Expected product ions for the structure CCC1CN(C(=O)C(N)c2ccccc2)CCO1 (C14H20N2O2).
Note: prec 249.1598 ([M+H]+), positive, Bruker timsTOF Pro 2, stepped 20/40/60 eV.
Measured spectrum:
77.0394, 4 | 79.0552, 7 | 91.0551, 17 | 103.0549, 3 | 105.0706, 13 | 106.0661, 20 | 116.1079, 2 | 132.0815, 2 | 204.1393, 100 | 232.1338, 4
CCS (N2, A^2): 158.8
